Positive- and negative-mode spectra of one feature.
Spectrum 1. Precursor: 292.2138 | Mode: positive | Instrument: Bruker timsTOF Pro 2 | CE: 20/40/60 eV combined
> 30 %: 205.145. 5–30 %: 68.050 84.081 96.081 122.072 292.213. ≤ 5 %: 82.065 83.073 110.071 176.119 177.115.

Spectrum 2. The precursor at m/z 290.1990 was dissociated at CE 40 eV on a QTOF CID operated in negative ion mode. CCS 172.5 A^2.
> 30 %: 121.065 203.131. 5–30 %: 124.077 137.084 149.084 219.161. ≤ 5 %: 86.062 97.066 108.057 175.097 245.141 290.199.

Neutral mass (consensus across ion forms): 291.2065 from 292.2138 as [M+H]+; 291.2063 from 290.1990 as [M-H]-
formula	C15H25N5O
fragments	from the [M-H]- precursor, 203.131 C11H15N4-; 149.084 C7H9N4-; 137.084 C6H9N4-; 124.077 C7H10NO-; 121.065 C8H9O-
smiles	CCNC(=O)CC1CCCCN1Cc1nc(C2CC2)n[nH]1
